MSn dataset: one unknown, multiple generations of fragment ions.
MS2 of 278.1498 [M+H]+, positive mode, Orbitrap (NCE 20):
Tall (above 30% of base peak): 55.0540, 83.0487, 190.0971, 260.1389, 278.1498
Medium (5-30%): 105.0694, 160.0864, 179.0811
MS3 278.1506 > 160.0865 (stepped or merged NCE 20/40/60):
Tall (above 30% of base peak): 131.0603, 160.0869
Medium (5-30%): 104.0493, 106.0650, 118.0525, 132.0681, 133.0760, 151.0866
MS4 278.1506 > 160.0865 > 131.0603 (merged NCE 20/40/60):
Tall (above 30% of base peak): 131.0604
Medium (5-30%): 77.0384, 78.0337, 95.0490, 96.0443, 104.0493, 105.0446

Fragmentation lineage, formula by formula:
C14H20N3O3+ -(C5H10O3)-> C9H10N3+ -(CH3N)-> C8H7N2+
FORMULA	C14H19N3O3
SMILES	CCC(CNC(=O)c1ccc2c(n1)CNCC2)C(=O)O
NAME	2-{[(5,6,7,8-tetrahydro-1,7-naphthyridin-2-yl)formamido]methyl}butanoic acid
